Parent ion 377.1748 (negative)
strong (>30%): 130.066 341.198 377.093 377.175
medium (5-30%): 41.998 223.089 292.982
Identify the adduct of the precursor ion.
[M+Cl]-
Based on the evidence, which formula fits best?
C19H26N4O2
What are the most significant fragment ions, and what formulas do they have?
341.198 C19H25N4O2-, 130.066 C9H8N-, 41.998 CNO-
Can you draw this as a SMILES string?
C1CC(N(C)C(C)=O)CCN1C(=O)NCCc1cccc2[nH]ccc12
Instrument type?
Orbitrap ID-X, MSn scans merged into one pseudo-MS2
Energy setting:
merged NCE 15/20/40/60
